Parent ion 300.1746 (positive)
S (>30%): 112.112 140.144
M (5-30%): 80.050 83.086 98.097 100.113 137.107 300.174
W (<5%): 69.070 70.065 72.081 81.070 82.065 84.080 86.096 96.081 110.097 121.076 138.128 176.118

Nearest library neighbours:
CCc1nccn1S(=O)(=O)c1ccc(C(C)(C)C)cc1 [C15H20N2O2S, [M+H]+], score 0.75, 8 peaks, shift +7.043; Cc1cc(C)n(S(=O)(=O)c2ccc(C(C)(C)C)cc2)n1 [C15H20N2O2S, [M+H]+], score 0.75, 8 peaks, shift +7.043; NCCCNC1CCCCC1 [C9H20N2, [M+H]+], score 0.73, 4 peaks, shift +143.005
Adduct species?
[M+H]+
Neutral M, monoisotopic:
299.1667
MolecularFormula:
C14H25N3O2S
Compound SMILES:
CC1CCCN(CC(C)NS(=O)(=O)CC2(C#N)CC2)C1
Can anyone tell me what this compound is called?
1-(1-cyanocyclopropyl)-N-[1-(3-methylpiperidin-1-yl)propan-2-yl]methanesulfonamide
MS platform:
Bruker timsTOF Pro 2
Energy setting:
40 eV
CCS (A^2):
166.4
